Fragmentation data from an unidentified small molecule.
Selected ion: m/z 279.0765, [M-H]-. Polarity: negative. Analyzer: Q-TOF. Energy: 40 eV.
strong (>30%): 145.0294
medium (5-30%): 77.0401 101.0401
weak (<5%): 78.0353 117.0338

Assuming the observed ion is [M-H]-, M is 279.0765 + 1.0073 = 280.0838 Da.
Elemental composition C16H12N2O3 (-3.6 ppm, RDBE 12), picked from 35 formulas within 10 ppm.
Consistent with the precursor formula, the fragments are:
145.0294 C9H5O2-, loss of C7H6N2O
101.0401 C8H5-, loss of C8H6N2O3
77.0401 C6H5-, loss of C10H6N2O3
Candidate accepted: O=C(NCc1ccncc1)c1cc(=O)c2ccccc2o1, C16H12N2O3.
